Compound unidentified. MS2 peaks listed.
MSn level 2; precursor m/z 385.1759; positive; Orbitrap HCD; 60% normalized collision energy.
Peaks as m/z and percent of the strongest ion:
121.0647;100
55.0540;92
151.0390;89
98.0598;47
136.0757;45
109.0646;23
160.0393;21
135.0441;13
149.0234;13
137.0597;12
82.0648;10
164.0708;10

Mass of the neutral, [M+H]+ basis: 385.1759 - 1.0073 = 384.1686 Da
The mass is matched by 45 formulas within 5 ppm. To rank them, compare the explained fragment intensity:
C21H24N2O5 +0.3 ppm, 100%
C14H24N8O3S -1.5 ppm, 100%
C16H25ClN6O3 +2.5 ppm, 100%
Fragment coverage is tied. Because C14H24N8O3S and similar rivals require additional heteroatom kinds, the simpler C21H24N2O5 is chosen (+0.3 ppm; RDBE 11).
Peak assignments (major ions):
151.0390 C8H7O3+, loss of C13H18N2O2
136.0757 C8H10NO+, loss of C13H15NO4
121.0647 C8H9O+, loss of C13H16N2O4
98.0598 C5H8NO+, loss of C16H17NO4
55.0540 C4H7+, loss of C17H18N2O5
The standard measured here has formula C21H24N2O5 and structure COc1ccc(NC(=O)COc2ccc(C(=O)N3CCCC3)cc2OC)cc1.
